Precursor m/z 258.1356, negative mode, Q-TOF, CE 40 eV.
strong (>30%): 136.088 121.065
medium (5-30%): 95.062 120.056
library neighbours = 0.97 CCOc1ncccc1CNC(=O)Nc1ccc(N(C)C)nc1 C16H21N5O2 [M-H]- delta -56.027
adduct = [M-H]-
formula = C13H17N5O
precursor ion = C13H16N5O-
rdbe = 8
groups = amide, pyrazole, pyrimidine
smiles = Cc1c(C(=O)Nc2cnc(C(C)C)nc2)cnn1C
name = 1,5-dimethyl-N-[2-(propan-2-yl)pyrimidin-5-yl]-1H-pyrazole-4-carboxamide
